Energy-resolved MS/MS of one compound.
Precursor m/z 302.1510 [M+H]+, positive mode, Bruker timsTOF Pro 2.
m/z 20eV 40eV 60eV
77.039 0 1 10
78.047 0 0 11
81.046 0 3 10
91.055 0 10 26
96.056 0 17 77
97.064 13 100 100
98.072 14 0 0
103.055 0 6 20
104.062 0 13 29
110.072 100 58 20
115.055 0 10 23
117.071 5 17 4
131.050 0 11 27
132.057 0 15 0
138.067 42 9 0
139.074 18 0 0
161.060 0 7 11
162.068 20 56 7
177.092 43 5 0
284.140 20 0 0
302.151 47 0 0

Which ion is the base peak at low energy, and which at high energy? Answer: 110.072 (C5H8N3+) and 97.064 (C6H9O+), respectively.
Fragments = 284.140 C16H18N3O2+, 177.092 C11H13O2+, 161.060 C10H9O2+, 139.074 C8H11O2+, 138.067 C6H8N3O+, 131.050 C9H7O+, 117.071 C9H9+, 115.055 C9H7+
Formula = C16H19N3O3
Smiles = C=CCc1ccc(OCC(=O)Nc2ccn(C)n2)c(OC)c1
Name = 2-[2-methoxy-4-(prop-2-en-1-yl)phenoxy]-N-(1-methyl-1H-pyrazol-3-yl)acetamide
